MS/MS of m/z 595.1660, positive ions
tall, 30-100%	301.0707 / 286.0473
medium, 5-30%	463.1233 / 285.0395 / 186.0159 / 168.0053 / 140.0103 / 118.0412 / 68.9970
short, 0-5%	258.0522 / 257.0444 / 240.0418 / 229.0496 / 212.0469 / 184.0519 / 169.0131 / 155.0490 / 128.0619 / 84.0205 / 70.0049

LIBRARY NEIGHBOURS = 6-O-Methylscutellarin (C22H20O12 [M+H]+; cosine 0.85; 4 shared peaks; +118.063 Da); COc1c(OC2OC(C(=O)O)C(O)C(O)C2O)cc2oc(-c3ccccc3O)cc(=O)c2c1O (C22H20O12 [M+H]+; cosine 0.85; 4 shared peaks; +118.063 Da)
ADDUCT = [M+H]+
FORMULA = C27H30O15
PRECURSOR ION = C27H31O15+
FRAGMENTS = 463.1233 C22H23O11+; 301.0707 C16H13O6+; 286.0473 C15H10O6+; 285.0395 C15H9O6+; 168.0053 C7H4O5+
CLASS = Isoflavonoids
NP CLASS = Shikimates and Phenylpropanoids > Isoflavonoids
SMILES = OC1C(Oc2cc3occ(-c4ccc(O)cc4)c(=O)c3c(O)c2OC)OC(COC2OCC(O)C(O)C2O)C(O)C1O
NAME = Tectorigenin 7-O-xylosylglucoside
INSTRUMENT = Orbitrap ID-X, MSn scans merged into one pseudo-MS2
COLLISION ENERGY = NCE 15/20/40/60 merged
